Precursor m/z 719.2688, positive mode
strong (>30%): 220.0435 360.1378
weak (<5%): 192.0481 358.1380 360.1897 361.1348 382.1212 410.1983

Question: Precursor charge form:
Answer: [2M+H]+
Question: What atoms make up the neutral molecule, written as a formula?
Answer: C18H21N3O3S
Question: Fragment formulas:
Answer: 360.1378 C18H22N3O3S+; 220.0435 C11H10NO2S+
Question: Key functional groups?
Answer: amide; lactam; thioether; benzene ring; piperazine
Question: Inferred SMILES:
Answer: O=C(C1CSCN1C(=O)c1ccccc1)N1CCN(C2CC2)C(=O)C1
Question: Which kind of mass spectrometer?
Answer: Bruker timsTOF Pro 2
Question: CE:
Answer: 20 eV
Question: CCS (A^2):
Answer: 250.0
